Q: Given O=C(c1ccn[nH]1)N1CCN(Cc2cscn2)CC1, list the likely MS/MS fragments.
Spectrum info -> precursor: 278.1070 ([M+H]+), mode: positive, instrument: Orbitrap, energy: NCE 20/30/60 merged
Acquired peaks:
70.9949, 31
94.0399, 10
95.0240, 36
98.0059, 61
116.0165, 24
138.0663, 51
141.0482, 7
164.0820, 15
184.0905, 24
192.0227, 35
235.0651, 19
278.1072, 100
